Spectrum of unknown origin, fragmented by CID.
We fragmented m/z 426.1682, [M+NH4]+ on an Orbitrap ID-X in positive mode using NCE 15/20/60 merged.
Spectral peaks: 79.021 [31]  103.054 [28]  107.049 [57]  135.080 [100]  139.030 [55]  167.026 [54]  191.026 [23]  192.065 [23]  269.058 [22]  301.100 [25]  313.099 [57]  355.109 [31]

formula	C21H25ClO6
smiles	CCOc1ccc(Cc2cc(C3OC(CO)C(O)C(O)C3O)ccc2Cl)cc1
name	Dapagliflozin
